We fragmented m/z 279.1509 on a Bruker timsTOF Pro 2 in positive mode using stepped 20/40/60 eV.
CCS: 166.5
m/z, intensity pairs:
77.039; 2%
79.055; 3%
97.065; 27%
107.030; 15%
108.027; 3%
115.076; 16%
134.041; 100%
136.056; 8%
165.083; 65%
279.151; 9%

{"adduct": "[M+H]+", "formula": "C15H19FN2O2", "groups": "alcohol; tertiary amine; nitrile; benzene ring; aryl fluoride", "smiles": "C(c1ccc(F)c(C#N)c1)N(C)C1(CO)CCOCC1"}
